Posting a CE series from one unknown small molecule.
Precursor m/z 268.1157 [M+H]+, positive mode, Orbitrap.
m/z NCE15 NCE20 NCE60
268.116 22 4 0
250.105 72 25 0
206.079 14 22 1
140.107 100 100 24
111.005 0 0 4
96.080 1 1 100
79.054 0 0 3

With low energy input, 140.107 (C8H14NO+) is the prominent product ion; with high energy input, 96.080 (C6H10N+) is.
{"fragments": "250.105 C11H15F3NO2+, 206.079 C9H11F3NO+, 140.107 C8H14NO+, 96.080 C6H10N+", "formula": "C11H16F3NO3", "smiles": "O=C(O)CCC1CCCN(C(=O)CC(F)(F)F)C1"}
